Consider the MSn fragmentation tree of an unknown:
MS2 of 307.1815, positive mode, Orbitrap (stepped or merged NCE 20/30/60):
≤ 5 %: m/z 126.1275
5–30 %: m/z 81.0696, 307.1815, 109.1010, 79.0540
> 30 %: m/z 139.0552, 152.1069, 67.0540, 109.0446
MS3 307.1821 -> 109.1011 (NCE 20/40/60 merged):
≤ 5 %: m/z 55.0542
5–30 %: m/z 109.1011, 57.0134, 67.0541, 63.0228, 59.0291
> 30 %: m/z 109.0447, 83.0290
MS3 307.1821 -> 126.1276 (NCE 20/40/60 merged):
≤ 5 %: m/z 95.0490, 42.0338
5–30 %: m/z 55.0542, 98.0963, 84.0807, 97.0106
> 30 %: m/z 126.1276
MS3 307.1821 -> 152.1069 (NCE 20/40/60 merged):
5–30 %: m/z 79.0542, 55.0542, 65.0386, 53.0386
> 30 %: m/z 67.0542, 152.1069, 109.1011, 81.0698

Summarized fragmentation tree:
C17H24FN2O2+ -(C9H11FN2O2)-> C8H13+
C17H24FN2O2+ -(C9H8FNO2)-> C8H16N+
C17H24FN2O2+ -(C8H10FNO)-> C9H14NO+
Question: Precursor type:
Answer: [M+H]+
Question: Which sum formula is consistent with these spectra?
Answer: C17H23FN2O2
Question: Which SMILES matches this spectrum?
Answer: C1CC2(C1)CCN(C(=O)NCc1cc(F)ccc1OC)CC2
